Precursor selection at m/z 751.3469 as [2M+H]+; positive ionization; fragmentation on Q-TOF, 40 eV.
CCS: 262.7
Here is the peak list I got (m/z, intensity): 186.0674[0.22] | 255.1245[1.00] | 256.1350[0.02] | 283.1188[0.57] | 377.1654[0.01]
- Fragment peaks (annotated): 283.1188 C15H15N4O2+; 255.1245 C14H15N4O+; 186.0674 C10H8N3O+
- Molecular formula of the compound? C21H21N5O2
- Sum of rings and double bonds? 14
- Functional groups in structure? amide, benzene ring, pyrrolidine
- Structural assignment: c1(C(=O)N2CCCC2C(=O)Nc2ccccc2)ccc(Cn2cncn2)cc1
